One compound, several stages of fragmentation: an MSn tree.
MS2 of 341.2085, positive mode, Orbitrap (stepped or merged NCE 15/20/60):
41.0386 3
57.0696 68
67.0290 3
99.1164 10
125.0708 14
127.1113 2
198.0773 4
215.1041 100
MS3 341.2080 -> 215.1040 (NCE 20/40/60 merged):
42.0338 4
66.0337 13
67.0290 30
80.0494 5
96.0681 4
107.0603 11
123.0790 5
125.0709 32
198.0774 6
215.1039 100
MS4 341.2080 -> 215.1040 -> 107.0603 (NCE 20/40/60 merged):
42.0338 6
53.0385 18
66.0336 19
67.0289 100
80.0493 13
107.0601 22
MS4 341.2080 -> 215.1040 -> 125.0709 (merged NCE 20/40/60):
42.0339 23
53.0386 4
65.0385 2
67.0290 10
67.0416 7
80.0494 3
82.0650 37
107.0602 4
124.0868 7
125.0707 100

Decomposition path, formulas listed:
C18H25N6O+ -(C8H14O)-> C10H11N6+ -(C4H4N4)-> C6H7N2+
ADDUCT: [M+H]+
FORMULA: C18H24N6O
SMILES: CCCC(CCC)C(=O)Nc1c(C#N)cnn1-c1nc(C)cc(C)n1
